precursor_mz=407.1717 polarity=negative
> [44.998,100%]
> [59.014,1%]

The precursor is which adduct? [M+HCOO]-. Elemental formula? C20H26O6. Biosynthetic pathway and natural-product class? Terpenoids > Diterpenoids. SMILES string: C(O)C12C(CO)=CCCC1C1(CC(c3ccoc3)OC1=O)C(C)CC2O. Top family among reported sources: Lamiaceae. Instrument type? Orbitrap ID-X. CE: 60% (normalized).
